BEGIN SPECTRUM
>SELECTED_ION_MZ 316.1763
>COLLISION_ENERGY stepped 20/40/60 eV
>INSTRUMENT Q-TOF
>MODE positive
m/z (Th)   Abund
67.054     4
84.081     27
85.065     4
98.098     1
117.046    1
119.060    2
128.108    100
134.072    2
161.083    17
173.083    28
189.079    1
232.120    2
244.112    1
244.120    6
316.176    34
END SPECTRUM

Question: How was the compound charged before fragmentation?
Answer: [M+H]+
Question: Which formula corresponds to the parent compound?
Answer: C16H21N5O2
Question: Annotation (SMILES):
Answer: CC(NC1CCOCC1)C(=O)Nc1ccc(-n2cncn2)cc1
